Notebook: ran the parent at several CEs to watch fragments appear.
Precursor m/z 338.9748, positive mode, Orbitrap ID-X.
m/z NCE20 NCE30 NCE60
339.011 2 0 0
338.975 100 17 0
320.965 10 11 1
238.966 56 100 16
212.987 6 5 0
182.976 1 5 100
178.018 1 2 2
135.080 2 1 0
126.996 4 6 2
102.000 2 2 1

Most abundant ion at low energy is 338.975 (C14H9Cl2N2O2S+); at high energy it is 182.976 (C9H5Cl2+).
- How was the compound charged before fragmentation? [M+H]+
- Annotated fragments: 320.965 C14H7Cl2N2OS+; 238.966 C11H5Cl2O2+; 182.976 C9H5Cl2+
- What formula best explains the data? C14H8Cl2N2O2S
- What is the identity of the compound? 5-(2,4-dichlorophenyl)-N-(1,3-thiazol-2-yl)furan-2-carboxamide
- Structure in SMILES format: O=C(Nc1nccs1)c1ccc(-c2ccc(Cl)cc2Cl)o1
